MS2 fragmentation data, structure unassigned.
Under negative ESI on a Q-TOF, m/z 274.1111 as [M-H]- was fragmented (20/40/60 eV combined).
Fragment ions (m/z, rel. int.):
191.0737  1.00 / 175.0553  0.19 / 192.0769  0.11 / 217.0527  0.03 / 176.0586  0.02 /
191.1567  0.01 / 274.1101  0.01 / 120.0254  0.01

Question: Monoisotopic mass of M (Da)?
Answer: 275.1182
Question: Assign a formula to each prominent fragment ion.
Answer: 217.0527 C10H6FN4O-; 191.0737 C9H8FN4-
Question: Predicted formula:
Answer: C13H14FN5O
Question: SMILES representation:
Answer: O=C(NCc1nc(-c2ccc(F)cc2)n[nH]1)NC1CC1
